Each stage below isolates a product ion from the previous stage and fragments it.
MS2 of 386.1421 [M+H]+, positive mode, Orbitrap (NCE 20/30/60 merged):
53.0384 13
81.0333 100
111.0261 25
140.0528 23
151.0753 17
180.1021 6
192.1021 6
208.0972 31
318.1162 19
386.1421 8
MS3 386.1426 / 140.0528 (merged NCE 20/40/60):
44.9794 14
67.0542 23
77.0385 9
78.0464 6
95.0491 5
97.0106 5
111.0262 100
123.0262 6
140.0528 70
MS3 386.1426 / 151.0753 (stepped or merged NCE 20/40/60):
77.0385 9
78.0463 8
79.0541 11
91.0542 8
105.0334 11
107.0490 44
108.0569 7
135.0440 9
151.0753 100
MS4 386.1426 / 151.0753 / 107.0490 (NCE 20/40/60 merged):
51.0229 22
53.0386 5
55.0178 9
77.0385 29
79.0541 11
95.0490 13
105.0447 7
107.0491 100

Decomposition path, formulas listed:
C21H24NO4S+, minus C14H14O4 gives C7H10NS+
C21H24NO4S+, minus C12H13NO2S gives C9H11O2+, minus C2H4O gives C7H7O+
Formula: C21H23NO4S
Smiles: COc1ccc(CC(=O)N(CCc2cccs2)Cc2ccco2)cc1OC
